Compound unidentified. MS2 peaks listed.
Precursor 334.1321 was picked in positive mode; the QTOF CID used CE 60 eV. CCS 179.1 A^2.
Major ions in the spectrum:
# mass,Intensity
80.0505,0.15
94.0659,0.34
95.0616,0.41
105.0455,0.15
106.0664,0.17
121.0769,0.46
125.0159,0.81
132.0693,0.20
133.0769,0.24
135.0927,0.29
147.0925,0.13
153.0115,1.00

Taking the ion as [M+H]+, the neutral mass is 334.1321 - 1.0073 = 333.1248 Da.
58 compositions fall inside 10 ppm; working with C17H20ClN3O2 (+1.3 ppm; RDBE 9).
Annotated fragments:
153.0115 C8H6ClO+, loss of C9H15N3O
133.0769 C8H9N2+, loss of C9H12ClNO2
125.0159 C7H6Cl+, loss of C10H15N3O2; chlorobenzyl
121.0769 C7H9N2+, loss of C10H12ClNO2
106.0664 C7H8N+, loss of C10H13ClN2O2
95.0616 C5H7N2+, loss of C12H14ClNO2
94.0659 C6H8N+, loss of C11H13ClN2O2
Substructures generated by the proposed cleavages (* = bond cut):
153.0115 *C(=O)c1ccc(C)cc1Cl
125.0159 *c1ccc(C)cc1Cl
95.0616 *C(*)c1cnn(C)c1
Assigned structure Cc1ccc(C(=O)NC2CCOC(c3cnn(C)c3)C2)c(Cl)c1; molecular formula C17H20ClN3O2.
